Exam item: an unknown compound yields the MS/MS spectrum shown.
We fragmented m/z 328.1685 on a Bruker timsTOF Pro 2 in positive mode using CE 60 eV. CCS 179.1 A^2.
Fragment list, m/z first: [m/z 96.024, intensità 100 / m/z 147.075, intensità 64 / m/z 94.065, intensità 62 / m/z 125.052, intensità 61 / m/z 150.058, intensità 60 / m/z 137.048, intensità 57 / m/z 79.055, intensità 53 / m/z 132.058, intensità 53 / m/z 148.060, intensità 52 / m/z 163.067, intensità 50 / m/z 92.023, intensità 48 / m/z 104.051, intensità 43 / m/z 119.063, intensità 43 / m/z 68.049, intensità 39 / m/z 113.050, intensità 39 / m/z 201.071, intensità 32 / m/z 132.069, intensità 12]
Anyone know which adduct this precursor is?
[M+H]+
Mass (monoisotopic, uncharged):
327.1608
Which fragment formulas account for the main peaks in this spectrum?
150.058 C8H7FN2+; 148.060 C6H6N5+; 137.048 C7H6FN2+; 125.052 C6H6FN2+; 96.024 C5H3FN+
State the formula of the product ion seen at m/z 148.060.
C6H6N5+
m/z 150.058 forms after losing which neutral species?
C8H12N5
What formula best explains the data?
C16H18FN7
Report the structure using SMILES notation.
c1cc(NC2CCN(c3ncccc3F)C2)nn2c(CC)nnc12
